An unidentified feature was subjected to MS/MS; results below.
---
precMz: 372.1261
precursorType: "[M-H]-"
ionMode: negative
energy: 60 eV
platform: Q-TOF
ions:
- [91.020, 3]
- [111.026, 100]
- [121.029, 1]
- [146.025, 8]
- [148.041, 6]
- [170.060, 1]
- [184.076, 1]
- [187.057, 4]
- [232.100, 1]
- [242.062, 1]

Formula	C20H20FNO5
Smiles	O=C(O)CN(C(=O)c1ccc(Oc2cccc(F)c2)cc1)C1CCOCC1
